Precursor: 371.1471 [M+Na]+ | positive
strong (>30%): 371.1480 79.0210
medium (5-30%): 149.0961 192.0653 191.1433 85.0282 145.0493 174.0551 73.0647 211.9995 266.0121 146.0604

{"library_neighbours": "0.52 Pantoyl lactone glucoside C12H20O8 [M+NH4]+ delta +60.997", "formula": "C19H24O6", "class": "Lipids and lipid-like molecules > Steroids and steroid derivatives > Steroid lactones", "np_class": "Terpenoids; Triterpenoids", "smiles": "CC1=CC(=O)C(O)C2(C)C1CC(=O)C1(C)C3C(=O)OC(C3C)C(O)C12", "name": "Eurycomalactone", "instrument": "Orbitrap ID-X", "collision_energy": "NCE 20/45/60 merged"}
